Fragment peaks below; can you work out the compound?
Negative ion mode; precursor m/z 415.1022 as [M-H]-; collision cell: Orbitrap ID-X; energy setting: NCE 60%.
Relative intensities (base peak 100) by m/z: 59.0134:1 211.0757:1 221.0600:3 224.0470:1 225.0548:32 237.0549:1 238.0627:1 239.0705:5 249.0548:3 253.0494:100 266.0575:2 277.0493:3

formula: C21H20O9
smiles: Cc1cc(OC2OC(CO)C(O)C(O)C2O)c2c(c1)C(=O)c1cccc(O)c1C2=O
name: Chrysophanein
